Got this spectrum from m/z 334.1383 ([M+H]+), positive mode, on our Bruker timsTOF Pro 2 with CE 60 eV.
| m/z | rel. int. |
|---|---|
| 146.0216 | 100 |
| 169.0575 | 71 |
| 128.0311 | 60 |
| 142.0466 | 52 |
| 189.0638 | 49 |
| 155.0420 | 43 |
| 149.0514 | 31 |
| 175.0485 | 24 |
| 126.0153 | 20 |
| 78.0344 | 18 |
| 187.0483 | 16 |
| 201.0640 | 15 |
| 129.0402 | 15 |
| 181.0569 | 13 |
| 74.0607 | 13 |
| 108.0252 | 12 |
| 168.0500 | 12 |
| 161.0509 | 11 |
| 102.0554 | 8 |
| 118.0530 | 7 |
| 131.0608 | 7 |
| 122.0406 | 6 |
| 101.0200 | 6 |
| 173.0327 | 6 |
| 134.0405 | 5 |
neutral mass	333.1300
fragments	189.0638 C8H8F3N2+; 175.0485 C7H6F3N2+; 169.0575 C8H7F2N2+; 155.0420 C7H5F2N2+; 149.0514 C8H6FN2+; 146.0216 C6H3F3N+; 128.0311 C6H4F2N+; 126.0153 C6H2F2N+
formula	C14H18F3N3O3
smiles	CN(CC(=O)O)CC1CN(c2cccc(C(F)(F)F)n2)CCO1
